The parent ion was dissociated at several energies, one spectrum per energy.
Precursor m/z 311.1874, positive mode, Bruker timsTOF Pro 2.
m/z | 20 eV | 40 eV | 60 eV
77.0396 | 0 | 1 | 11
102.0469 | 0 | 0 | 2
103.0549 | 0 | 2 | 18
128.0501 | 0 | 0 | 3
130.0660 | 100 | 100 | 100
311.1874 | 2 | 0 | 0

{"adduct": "[M+H]+", "fragments": "130.0660 C9H8N+, 77.0396 C6H5+", "formula": "C18H22N4O", "smiles": "n1cccn1CC1CC(O)C(NCc2cccc3cc[nH]c23)C1"}
